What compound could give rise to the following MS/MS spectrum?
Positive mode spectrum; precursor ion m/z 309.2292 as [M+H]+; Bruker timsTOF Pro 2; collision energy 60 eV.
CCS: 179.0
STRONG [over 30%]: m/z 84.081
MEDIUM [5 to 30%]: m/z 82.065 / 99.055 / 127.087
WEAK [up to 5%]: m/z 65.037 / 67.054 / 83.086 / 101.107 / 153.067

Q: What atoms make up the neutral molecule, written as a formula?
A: C16H28N4O2
Q: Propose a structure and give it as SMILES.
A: C=CCNC(=O)NC1CCN(C(=O)NC2CCCCC2)CC1
